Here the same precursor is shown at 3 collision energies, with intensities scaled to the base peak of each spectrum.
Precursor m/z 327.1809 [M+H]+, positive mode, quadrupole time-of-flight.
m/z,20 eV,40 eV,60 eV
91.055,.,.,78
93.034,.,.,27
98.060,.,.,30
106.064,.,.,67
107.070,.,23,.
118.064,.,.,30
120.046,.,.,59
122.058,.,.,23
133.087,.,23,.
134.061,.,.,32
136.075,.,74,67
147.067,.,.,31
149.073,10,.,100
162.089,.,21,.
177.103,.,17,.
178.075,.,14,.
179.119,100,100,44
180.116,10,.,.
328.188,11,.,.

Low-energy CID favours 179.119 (C10H15N2O+), whereas high-energy CID favours 149.073 (C8H9N2O+).
What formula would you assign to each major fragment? 179.119 C10H15N2O+; 178.075 C9H10N2O2+; 177.103 C10H13N2O+; 149.073 C8H9N2O+; 136.075 C8H10NO+; 134.061 C8H8NO+; 120.046 C7H6NO+; 118.064 C8H8N+
MolecularFormula: C18H22N4O2
SMILES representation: CC(NC(=O)N1CCN(c2cccc(O)c2)CC1)c1cccnc1
